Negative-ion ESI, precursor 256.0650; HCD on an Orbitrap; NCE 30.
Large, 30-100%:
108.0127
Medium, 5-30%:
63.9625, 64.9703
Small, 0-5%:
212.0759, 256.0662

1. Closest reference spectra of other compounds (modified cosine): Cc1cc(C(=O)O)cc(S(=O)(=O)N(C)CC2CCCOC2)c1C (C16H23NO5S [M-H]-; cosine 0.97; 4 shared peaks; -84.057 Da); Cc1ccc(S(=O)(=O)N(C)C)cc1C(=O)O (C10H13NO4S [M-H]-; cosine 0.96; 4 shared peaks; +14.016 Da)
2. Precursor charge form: [M-H]-
3. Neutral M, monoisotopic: 257.0722
4. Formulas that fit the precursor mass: C11H15NO4S (+0.4 ppm), C9H17F2NOS2 (+1.2 ppm), C11H13ClFN3O (-3.3 ppm), C8H13F2NO6 (+4.6 ppm); 11 CHNOPSFCl formulas within 5 ppm
5. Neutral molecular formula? C11H15NO4S
6. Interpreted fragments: 212.0759 C10H14NO2S-, 108.0127 C2H6NO2S-, 64.9703 HO2S-, 63.9625 O2S-
7. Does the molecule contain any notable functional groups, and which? carboxylic acid; sulfonamide; benzene ring
8. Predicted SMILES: Cc1cc(C(=O)O)cc(S(=O)(=O)N(C)C)c1C
